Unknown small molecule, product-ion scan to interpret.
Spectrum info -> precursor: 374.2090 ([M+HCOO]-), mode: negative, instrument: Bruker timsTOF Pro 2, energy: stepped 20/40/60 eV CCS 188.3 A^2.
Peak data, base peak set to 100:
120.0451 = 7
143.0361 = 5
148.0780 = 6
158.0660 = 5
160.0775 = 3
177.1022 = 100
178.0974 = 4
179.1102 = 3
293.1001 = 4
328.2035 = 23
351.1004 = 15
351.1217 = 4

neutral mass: 329.2103
precursor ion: C20H28N3O4-
formula: C19H27N3O2
smiles: O=C(NCC1(C2CC2)CCC1)N1CCN(c2cccc(O)c2)CC1
name: N-[(1-cyclopropylcyclobutyl)methyl]-4-(3-hydroxyphenyl)piperazine-1-carboxamide
